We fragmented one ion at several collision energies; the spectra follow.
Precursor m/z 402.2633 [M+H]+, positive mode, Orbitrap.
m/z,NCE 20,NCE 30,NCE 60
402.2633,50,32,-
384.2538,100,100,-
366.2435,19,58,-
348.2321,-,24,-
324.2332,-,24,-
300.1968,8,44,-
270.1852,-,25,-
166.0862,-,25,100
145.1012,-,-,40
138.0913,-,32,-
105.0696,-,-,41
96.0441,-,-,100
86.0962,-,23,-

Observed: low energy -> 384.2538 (C24H34NO3+) base peak; high energy -> 96.0441 (C5H6NO+) base peak.
FRAGMENTS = 384.2538 C24H34NO3+, 366.2435 C24H32NO2+, 348.2321 C24H30NO+, 324.2332 C22H30NO+, 300.1968 C19H26NO2+, 270.1852 C18H24NO+, 166.0862 C9H12NO2+, 145.1012 C11H13+
FORMULA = C24H35NO4
SMILES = CC1=CC2C3C4OC(C)(CCC4O)C3CC(=O)C23C(=O)NC(CC(C)C)C3C1C
